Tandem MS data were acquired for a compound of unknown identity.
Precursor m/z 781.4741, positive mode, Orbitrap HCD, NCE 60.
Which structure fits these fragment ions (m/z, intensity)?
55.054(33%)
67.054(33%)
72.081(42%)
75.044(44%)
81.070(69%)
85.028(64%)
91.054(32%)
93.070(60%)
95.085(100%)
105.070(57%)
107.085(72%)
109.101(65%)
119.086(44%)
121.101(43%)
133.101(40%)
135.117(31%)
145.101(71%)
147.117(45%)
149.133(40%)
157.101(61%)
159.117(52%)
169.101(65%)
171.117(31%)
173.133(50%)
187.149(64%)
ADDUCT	[M+H]+
PRECURSOR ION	C42H69O13+
FRAGMENTS	187.149 C14H19+; 169.101 C13H13+; 145.101 C11H13+; 109.101 C8H13+; 107.085 C8H11+; 95.085 C7H11+; 85.028 C4H5O2+; 81.070 C6H9+
FORMULA	C42H68O13
RDBE	9
NP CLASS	Terpenoids / Triterpenoids / Oleanane triterpenoids
GROUPS	alcohol; glycoside
SMILES	CC1OC(OC2CCC3(C)C(CCC4(C)C3C=CC35OCC6(CCC(C)(C)CC63)C(O)CC45C)C2(C)CO)C(O)C(OC2OC(CO)C(O)C(O)C2O)C1O
